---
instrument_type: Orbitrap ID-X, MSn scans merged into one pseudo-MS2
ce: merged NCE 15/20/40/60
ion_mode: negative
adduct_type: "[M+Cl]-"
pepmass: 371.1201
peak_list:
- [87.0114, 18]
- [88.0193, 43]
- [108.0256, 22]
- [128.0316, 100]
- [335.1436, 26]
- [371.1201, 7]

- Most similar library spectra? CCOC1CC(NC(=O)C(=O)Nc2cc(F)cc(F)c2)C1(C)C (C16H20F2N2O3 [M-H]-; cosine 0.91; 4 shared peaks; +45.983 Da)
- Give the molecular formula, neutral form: C15H18F2N6O
- Which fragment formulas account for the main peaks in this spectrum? 335.1436 C15H17F2N6O-; 128.0316 C6H4F2N-; 108.0256 C6H3FN-; 88.0193 C6H2N-
- Identify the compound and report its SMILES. CN(C)c1ncc(NC(=O)Nc2cc(F)cc(F)c2)c(N(C)C)n1
